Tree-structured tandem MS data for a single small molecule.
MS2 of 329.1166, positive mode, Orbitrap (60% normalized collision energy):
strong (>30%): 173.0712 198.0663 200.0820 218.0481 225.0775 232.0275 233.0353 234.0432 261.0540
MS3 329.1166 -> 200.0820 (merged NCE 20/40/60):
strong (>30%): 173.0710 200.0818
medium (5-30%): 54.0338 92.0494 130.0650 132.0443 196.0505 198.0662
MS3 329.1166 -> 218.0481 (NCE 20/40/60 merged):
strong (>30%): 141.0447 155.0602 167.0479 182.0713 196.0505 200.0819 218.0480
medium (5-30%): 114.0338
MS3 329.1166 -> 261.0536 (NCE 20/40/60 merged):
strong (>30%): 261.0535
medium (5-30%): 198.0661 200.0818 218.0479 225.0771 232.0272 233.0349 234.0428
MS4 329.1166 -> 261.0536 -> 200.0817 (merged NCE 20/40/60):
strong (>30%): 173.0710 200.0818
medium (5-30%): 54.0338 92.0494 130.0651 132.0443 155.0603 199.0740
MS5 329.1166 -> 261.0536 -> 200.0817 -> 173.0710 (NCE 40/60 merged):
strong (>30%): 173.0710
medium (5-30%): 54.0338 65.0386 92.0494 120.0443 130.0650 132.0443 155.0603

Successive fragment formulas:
C17H18ClN4O+ -(C6H8ClN)-> C11H10N3O+
C17H18ClN4O+ -(C6H9NO)-> C11H9ClN3+
C17H18ClN4O+ -(C5H8)-> C12H10ClN4O+ -(CClN)-> C11H10N3O+ -(CHN)-> C10H9N2O+
adduct: [M+H]+
formula: C17H17ClN4O
smiles: c1(Cl)ncc2c(n1)N(C1CCCC1)c1ccccc1C(=O)N2C
